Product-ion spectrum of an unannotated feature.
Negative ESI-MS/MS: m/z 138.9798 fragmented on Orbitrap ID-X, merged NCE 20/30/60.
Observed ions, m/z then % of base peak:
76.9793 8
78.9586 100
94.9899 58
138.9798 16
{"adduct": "[M-H]-", "neutral_losses": "CO2 (carbon dioxide) to 94.9899, C2H4O2 (acetic acid) to 78.9586", "formula": "C2H5O5P", "class": "Organic phosphonic acids and derivatives / Organic phosphonic acids", "name": "Phosphonoacetic acid", "smiles": "O=C(O)CP(=O)(O)O"}
